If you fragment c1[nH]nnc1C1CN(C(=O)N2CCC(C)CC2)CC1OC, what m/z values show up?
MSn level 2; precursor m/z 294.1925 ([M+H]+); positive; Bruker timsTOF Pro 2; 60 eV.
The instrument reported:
high [over 30%] | 80.0497 [C5H6N+], 83.0863 [C6H11+], 84.0809 [C5H10N+], 92.0505 [C6H6N+], 96.0563 [C4H6N3+]
mid [5 to 30%] | 70.0297 [C3H4NO+], 90.0356 [C6H4N+], 93.0582 [C6H7N+], 94.0651 [C6H8N+], 98.0966 [C6H12N+], 100.0398 [C4H6NO2+], 108.0453 [C6H6NO+]
CCS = 168.4
